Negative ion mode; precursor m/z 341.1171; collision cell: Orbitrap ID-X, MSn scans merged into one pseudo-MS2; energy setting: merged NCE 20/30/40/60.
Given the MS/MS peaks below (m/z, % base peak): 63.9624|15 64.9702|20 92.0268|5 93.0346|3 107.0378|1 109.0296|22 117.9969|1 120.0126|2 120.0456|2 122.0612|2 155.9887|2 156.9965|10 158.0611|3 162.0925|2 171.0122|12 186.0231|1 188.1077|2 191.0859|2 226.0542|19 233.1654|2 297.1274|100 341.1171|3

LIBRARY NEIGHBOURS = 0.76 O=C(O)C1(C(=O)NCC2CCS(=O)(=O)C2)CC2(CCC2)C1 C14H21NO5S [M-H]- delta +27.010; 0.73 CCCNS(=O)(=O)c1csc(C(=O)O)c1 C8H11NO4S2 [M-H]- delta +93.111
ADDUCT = [M-H]-
NEUTRAL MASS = 342.1249
CANDIDATE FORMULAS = C17H19N4O2P (-0.5 ppm), C13H24F2N2O2S2 (-1.0 ppm), C15H22N2O5S (-1.7 ppm); 37 CHNOPSFCl formulas within 5 ppm
FORMULA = C15H22N2O5S
SMILES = COc1ccc(C(=O)O)c(S(=O)(=O)NCC2CC(N(C)C)C2)c1
